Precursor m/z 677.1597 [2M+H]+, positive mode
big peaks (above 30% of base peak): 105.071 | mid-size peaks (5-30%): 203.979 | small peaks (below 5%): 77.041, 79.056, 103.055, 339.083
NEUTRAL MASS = 338.0759
FORMULA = C15H18N2O3S2
GROUPS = amide, sulfonamide, benzene ring, thiophene
SMILES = CNS(=O)(=O)c1csc(C(=O)N(C)Cc2ccccc2C)c1
NAME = N-methyl-N-[(2-methylphenyl)methyl]-4-(methylsulfamoyl)thiophene-2-carboxamide
INSTRUMENT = Bruker timsTOF Pro 2
COLLISION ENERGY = 60 eV
CCS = 241.3
